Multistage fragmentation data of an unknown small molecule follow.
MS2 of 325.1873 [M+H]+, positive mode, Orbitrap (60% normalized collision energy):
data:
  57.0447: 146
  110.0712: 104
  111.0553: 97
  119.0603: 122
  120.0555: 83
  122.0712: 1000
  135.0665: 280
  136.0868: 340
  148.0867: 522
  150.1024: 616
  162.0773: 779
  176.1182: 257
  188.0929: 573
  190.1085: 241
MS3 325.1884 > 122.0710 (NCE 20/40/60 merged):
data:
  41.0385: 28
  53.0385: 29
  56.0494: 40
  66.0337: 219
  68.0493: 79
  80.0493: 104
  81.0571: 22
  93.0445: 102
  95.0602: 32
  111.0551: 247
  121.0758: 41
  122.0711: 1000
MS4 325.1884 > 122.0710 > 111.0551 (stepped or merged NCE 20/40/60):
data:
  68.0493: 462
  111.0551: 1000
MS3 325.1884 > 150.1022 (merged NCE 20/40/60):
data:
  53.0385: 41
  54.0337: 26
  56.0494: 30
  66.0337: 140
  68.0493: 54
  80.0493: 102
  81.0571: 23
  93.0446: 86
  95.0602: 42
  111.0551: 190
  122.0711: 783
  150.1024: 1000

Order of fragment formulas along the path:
C16H21N8+ -(C10H13N5)-> C6H8N3+
C16H21N8+ -(C8H9N5)-> C8H12N3+
Question: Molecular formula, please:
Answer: C16H20N8
Question: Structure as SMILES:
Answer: C1CN(c2ccc3nnc(C)n3n2)CCCN1c1nccc(C)n1
